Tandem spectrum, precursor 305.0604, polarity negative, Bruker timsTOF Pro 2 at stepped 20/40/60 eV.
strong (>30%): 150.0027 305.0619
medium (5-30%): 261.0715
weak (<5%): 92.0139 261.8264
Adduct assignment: [M-H]-
Candidate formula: C14H14N2O4S
Interpreted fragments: 261.0715 C13H13N2O2S-; 150.0027 C7H4NOS-
List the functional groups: carboxylic acid, amide, piperidine, furan, thiazole
Proposed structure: O=C(O)C1CCCN(C(=O)c2csc(-c3ccoc3)n2)C1
What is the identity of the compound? 1-[2-(furan-3-yl)-1,3-thiazole-4-carbonyl]piperidine-3-carboxylic acid
